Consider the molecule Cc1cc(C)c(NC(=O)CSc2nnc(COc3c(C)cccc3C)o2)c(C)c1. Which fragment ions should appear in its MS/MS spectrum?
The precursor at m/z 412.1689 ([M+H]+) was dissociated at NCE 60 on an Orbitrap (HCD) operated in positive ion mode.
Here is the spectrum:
[91.054, 6%];
[105.069, 6%];
[120.080, 5%];
[121.064, 29%];
[122.096, 9%];
[134.096, 100%];
[135.080, 10%];
[135.104, 19%];
[146.096, 12%];
[148.112, 5%];
[160.075, 8%];
[161.083, 7%];
[162.091, 6%];
[166.068, 13%];
[174.091, 27%];
[177.115, 7%]
